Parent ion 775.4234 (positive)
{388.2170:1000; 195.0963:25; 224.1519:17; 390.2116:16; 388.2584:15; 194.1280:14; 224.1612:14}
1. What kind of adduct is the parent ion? [2M+H]+
2. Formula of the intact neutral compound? C20H29N5OS
3. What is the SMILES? Cc1c(C2C(CNCc3cnc(C4CCCC4)s3)CC(=O)N2C)cnn1C
4. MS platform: Bruker timsTOF Pro 2
5. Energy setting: 20 eV
6. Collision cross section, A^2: 284.1
